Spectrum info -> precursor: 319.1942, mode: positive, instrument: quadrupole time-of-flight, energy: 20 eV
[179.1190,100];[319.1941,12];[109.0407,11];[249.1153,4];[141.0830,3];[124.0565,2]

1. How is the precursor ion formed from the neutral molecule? [M+H]+
2. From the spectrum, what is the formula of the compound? C17H23FN4O
3. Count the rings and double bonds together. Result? 8
4. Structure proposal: CCC(CC)n1ncc(C(=O)NC(C)c2ncccc2F)c1C
5. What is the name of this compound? N-[1-(3-fluoropyridin-2-yl)ethyl]-5-methyl-1-(pentan-3-yl)-1H-pyrazole-4-carboxamide
